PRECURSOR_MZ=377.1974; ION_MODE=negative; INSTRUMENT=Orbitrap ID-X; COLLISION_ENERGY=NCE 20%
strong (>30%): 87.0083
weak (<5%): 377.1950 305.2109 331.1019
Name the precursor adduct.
[M-H]-
Which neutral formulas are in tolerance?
C21H30O6 (+1.2 ppm), C22H26N4O2 (-2.4 ppm), C15H31FN6S2 (+2.9 ppm); 28 CHNOPSFCl formulas within 5 ppm
Q: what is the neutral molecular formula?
C21H30O6
Fragment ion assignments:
87.0083 C3H3O3-
Which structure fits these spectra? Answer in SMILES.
CCC1CC2C(C)=CC3CCCCC3C2(C)C2(OC(=O)C(C)(O)OC2=O)O1
